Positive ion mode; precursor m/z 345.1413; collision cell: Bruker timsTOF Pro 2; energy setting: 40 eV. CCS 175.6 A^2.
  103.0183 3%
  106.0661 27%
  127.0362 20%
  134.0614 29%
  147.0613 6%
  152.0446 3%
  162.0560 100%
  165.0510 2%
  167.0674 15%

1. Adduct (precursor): [M+H]+
2. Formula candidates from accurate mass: C19H18F2N2O2 (+1.1 ppm), C12H23F3N4S2 (+7.0 ppm), C10H24N4O7S (-7.4 ppm), C15H14F2N8 (+8.9 ppm), C9H22FN6O5P (-9.6 ppm); 70 CHNOPSFCl formulas within 10 ppm
3. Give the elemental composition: C19H18F2N2O2
4. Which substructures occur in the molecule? amide, benzene ring, pyrrolidine, aryl fluoride
5. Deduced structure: CNC(=O)c1cccc(C(=O)N2CCCC2c2ccc(F)c(F)c2)c1
